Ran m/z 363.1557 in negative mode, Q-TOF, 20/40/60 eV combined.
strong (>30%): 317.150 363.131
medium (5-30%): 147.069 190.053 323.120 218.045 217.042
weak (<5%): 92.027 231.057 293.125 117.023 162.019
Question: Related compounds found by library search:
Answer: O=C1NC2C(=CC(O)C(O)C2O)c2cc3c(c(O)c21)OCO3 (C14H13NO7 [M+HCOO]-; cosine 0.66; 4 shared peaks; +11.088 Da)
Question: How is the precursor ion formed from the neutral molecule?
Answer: [M+HCOO]-
Question: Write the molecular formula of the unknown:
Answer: C17H22N2O4
Question: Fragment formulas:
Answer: 317.150 C17H21N2O4-; 218.045 C11H8NO4-; 147.069 C9H9NO-; 92.027 C6H4O-
Question: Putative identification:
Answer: ethyl 4-{[(cyclopropylmethyl)carbamoyl]methyl}-3,4-dihydro-2H-1,4-benzoxazine-6-carboxylate
Question: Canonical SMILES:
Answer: CCOC(=O)c1ccc2c(c1)N(CC(=O)NCC1CC1)CCO2
